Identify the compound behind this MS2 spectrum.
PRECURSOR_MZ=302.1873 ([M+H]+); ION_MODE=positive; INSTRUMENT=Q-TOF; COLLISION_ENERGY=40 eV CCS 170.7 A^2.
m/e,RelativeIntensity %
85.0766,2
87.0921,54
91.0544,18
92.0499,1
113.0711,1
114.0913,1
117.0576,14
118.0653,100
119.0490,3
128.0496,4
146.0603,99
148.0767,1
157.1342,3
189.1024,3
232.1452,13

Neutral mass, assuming [M+H]+: 302.1873 - 1.0073 = 301.1800 Da.
Candidates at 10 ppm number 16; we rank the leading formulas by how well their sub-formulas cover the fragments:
C17H23N3O2 +3.3 ppm, 98%
C10H20FN9O +8.4 ppm, 66%
C10H23N9S +1.0 ppm, 59%
C12H21F2N7 -8.7 ppm, 59%
Taking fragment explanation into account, C17H23N3O2 ranks highest (+3.3 ppm; RDBE 8).
Key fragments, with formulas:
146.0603 C9H8NO+, loss of C8H16N2O
118.0653 C8H8N+, loss of C9H16N2O2
117.0576 C8H7N+, loss of C9H17N2O2
91.0544 C7H7+, loss of C10H17N3O2
87.0921 C4H11N2+, loss of C13H13NO2
Proposed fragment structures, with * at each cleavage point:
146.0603 *C(=O)C1CC1c1cccnc1
118.0653 *C1CC1c1cccnc1
117.0576 *C1CC1c1cccnc1
87.0921 *N1CCN(*)CC1
What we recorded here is 2-methyl-1-{4-[2-(pyridin-3-yl)cyclopropanecarbonyl]piperazin-1-yl}propan-1-one, with formula C17H23N3O2 and SMILES CC(C)C(=O)N1CCN(C(=O)C2CC2c2cccnc2)CC1.
